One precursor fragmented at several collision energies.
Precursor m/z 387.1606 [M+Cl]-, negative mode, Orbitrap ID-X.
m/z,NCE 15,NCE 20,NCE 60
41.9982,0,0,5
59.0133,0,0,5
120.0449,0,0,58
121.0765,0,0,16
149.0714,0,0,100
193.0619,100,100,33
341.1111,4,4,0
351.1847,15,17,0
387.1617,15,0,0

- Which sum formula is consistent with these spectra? C20H24N4O2
- Translate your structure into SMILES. O=C(NC1CCCN(C(=O)c2ccccc2)C1)c1n[nH]c2c1CCCC2
